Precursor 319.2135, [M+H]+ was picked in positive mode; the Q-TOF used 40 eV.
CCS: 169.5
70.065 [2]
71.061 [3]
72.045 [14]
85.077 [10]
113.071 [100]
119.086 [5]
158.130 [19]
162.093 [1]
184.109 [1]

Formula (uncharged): C17H26N4O2
How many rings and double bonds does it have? 7
State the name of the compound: N1,N1-dimethyl-N4-[2-(3-methylphenyl)ethyl]piperazine-1,4-dicarboxamide
Structure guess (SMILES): Cc1cccc(CCNC(=O)N2CCN(C(=O)N(C)C)CC2)c1
